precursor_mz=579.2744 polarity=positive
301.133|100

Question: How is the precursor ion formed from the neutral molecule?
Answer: [2M+Na]+
Question: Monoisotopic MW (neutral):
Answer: 278.1431
Question: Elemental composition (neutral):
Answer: C15H19FN2O2
Question: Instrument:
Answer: Bruker timsTOF Pro 2
Question: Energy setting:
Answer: 40 eV
Question: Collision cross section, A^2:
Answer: 230.6
